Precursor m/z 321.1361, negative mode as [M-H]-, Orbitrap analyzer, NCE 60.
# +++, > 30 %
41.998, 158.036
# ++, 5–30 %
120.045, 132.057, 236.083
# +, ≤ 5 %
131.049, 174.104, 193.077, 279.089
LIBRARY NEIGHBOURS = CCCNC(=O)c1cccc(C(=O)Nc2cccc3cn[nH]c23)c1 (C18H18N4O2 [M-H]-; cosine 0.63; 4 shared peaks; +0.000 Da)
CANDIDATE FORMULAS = C11H18N10S (-0.9 ppm), C18H18N4O2 (+1.2 ppm), C12H24Cl2N6 (-1.8 ppm), C10H22N6O4S (+3.3 ppm); 19 CHNOPSFCl formulas within 5 ppm
FORMULA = C18H18N4O2
CLASS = Organoheterocyclic compounds > Benzimidazoles
SMILES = c1(C(=O)Nc2nc3ccccc3n2CCC)cccc(C(N)=O)c1
NAME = Takinib
